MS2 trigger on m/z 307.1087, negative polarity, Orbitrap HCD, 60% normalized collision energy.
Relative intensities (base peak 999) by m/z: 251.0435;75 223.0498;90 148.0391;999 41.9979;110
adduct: [M-H]-
candidate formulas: C18H16N2O3 (-0.4 ppm), C9H18FN6O3P (-0.7 ppm), C15H20ClF3O (+1.6 ppm), C13H25ClN2S2 (+3.9 ppm); 22 CHNOPSFCl formulas within 5 ppm
formula: C18H16N2O3
fragments: 41.9979 CNO-
diagnostic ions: 41.9979 = cyanate
smiles: Cc1ccc2c(c1)NC(=O)c1cc(NC(=O)C3CC3)ccc1O2
